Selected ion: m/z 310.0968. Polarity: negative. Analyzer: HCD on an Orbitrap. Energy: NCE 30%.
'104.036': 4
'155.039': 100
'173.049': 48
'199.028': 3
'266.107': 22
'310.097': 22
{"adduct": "[M-H]-", "neutral_mass": "311.1037", "formula": "C14H18ClN3O3", "fragments": "266.107 C13H17ClN3O-; 155.039 C7H8ClN2-", "smiles": "C1N(C(=O)c2nc(C(C)C)ncc2Cl)CCC1(C)C(=O)O"}
